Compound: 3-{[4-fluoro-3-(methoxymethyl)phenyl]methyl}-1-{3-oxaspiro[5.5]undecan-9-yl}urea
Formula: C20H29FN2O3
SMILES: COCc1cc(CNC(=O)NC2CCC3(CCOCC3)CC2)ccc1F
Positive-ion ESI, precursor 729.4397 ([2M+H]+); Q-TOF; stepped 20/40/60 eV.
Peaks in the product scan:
365.224 100 C20H30FN2O3+
168.139 57 C10H18NO+
151.112 36 C10H15O+
183.093 9 C9H12FN2O+
138.070 6 C8H9FN+
181.076 5
123.061 5 C8H8F+
107.086 5
133.102 3
